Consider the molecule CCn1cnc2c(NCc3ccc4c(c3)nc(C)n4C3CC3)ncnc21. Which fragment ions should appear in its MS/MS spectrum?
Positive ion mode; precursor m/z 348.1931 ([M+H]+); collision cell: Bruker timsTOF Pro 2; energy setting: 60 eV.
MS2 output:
big peaks, >30%:
145.0767
mid-size peaks, 5-30%:
104.0498 119.0357 131.0612 132.0683 133.0767 144.0689 148.0627 169.0769 170.0844 171.0926 185.1081 186.1159
small peaks, <5%:
158.0850 184.1005
Ion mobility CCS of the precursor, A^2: 192.4
